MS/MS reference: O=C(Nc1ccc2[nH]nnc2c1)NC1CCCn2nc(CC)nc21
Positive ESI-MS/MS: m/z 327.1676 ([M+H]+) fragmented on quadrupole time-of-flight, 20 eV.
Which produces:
# abundant (> 30 %)
327.168 [C15H19N8O+], 193.109 [C9H13N4O+], 167.130 [C8H15N4+], 150.104 [C8H12N3+]
# low abundance (≤ 5 %)
107.062 [C6H7N2+]
